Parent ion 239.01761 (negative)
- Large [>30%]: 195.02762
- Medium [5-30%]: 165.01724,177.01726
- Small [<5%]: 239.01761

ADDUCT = [M-H]-
NEUTRAL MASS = 240.0256
CANDIDATE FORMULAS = C6H10ClFN4OS (+0.4 ppm), C5H10FN4O2PS (+1.1 ppm), C11H9FO3S (-3.2 ppm); 12 CHNOPSFCl formulas within 5 ppm
FORMULA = C11H9FO3S
FRAGMENTS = 195.02762 C10H8FOS-; 177.01726 C10H6FS-; 165.01724 C9H6FS-
SMILES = c1(F)cccc2sc(C(=O)O)c(COC)c12
NAME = 4-fluoro-3-(methoxymethyl)-1-benzothiophene-2-carboxylic acid
INSTRUMENT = Orbitrap ID-X
COLLISION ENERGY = 20% (normalized)
